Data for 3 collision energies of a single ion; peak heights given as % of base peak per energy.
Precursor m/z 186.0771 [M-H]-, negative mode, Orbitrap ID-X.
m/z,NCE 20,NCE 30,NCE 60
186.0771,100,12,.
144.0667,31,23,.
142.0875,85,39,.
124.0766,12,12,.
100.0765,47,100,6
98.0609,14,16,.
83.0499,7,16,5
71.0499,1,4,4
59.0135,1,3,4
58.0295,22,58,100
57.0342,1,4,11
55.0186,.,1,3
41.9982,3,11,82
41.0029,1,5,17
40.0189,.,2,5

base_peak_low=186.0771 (C8H12NO4-); base_peak_high=58.0295 (C2H4NO-)
Fragments: 144.0667 C6H10NO3-; 142.0875 C7H12NO2-; 124.0766 C7H10NO-; 100.0765 C5H10NO-; 98.0609 C5H8NO-; 83.0499 C5H7O-; 58.0295 C2H4NO-; 57.0342 C3H5O-
Formula: C8H13NO4
Class: Organic acids and derivatives > Keto acids and derivatives > Medium-chain keto acids and derivatives
Smiles: CC(=O)NC(C)C(=O)CCC(=O)O
Name: Alaremycin 2
